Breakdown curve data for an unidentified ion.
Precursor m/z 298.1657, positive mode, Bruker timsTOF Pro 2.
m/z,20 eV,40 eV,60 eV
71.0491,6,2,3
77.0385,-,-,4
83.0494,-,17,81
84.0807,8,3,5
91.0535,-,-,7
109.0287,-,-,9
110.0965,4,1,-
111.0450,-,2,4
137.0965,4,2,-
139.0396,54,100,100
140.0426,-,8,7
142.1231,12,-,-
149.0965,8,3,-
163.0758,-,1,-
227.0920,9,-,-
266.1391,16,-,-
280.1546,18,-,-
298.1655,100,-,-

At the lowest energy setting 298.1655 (C15H24NO5+) is the base peak; at the highest, 139.0396 (C7H7O3+) is.
- Selected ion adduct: [M+H]+
- Label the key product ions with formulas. 280.1546 C15H22NO4+, 266.1391 C14H20NO4+, 142.1231 C8H16NO+, 139.0396 C7H7O3+, 83.0494 C5H7O+
- Elemental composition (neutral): C15H23NO5
- Identify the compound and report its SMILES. COCC1CN(C(=O)c2oc(CO)cc2C)CC(C)(C)O1
